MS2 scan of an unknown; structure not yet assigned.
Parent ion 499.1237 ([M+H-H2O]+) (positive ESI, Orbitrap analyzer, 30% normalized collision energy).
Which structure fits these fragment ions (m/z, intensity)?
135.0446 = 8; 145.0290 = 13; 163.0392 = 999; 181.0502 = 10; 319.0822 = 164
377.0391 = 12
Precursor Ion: C25H23O11+
Formula: C25H24O12
Np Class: Shikimates and Phenylpropanoids; Phenylpropanoids (C6-C3)
Smiles: O=C(C=Cc1ccc(O)c(O)c1)OC1CC(O)(C(=O)O)CC(OC(=O)C=Cc2ccc(O)c(O)c2)C1O
Name: Dicaffeoylquinic acid
Main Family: Asteraceae
